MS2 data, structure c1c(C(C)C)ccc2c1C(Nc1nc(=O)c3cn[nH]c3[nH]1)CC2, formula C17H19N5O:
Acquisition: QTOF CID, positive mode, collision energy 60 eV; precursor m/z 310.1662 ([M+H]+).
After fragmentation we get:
over 30%: 135.0309
5 to 30%: 117.0704,115.0551,79.0293,152.0575,91.0544,110.0348
